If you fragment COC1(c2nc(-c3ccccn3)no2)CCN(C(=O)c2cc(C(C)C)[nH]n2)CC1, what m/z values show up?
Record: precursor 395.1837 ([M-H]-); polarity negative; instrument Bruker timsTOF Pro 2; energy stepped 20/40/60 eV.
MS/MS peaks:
ProductMz | 109.077 | 118.041 | 152.083 | 178.098 | 184.088 | 198.067 | 216.114 | 227.094 | 259.120 | 320.152 | 363.158 | 395.184
rel_int | 72 | 52 | 102 | 35 | 43 | 22 | 158 | 44 | 47 | 91 | 305 | 999
